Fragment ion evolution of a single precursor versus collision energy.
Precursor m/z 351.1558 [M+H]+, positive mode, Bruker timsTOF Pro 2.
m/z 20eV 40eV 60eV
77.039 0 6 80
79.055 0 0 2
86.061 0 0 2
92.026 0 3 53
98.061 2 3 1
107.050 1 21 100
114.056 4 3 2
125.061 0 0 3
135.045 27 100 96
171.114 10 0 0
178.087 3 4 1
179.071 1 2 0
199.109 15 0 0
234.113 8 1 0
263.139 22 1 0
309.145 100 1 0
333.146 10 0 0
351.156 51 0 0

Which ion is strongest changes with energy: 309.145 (C15H21N2O5+) at the low end, 107.050 (C7H7O+) at the high end.
{"fragments": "333.146 C17H21N2O5+, 309.145 C15H21N2O5+, 263.139 C14H19N2O3+, 199.109 C9H15N2O3+, 171.114 C8H15N2O2+, 135.045 C8H7O2+, 107.050 C7H7O+, 92.026 C6H4O+", "formula": "C17H22N2O6", "smiles": "COc1cccc(C(=O)N2CCOC(CN(CC(=O)O)C(C)=O)C2)c1"}
